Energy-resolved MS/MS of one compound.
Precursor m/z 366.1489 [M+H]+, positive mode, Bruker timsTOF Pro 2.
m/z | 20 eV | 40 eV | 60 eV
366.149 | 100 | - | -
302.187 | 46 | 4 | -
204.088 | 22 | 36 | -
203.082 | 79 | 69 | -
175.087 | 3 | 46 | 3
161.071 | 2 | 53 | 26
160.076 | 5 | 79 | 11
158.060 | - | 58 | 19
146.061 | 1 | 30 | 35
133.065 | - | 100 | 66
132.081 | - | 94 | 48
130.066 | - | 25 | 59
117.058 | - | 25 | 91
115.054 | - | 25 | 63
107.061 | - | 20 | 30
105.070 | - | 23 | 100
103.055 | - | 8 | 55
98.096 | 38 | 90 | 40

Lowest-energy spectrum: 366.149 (C17H24N3O4S+) on top. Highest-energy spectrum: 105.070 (C8H9+) on top.
{"formula": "C17H23N3O4S", "smiles": "CC1CCCN(S(=O)(=O)Nc2ccc(C3CC(=O)NC(=O)C3)cc2)C1"}
